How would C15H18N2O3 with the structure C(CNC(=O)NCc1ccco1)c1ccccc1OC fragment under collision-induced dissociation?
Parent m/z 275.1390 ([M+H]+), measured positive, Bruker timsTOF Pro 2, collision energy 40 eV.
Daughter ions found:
135.0809 = 100 C9H11O+
105.0702 = 72 C8H9+
81.0337 = 47 C5H5O+
79.0544 = 15 C6H7+
103.0545 = 15 C8H7+
120.0575 = 10 C8H8O+
77.0387 = 7 C6H5+
98.0605 = 2 C5H8NO+
178.0855 = 2 C10H12NO2+
CCS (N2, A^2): 159.4
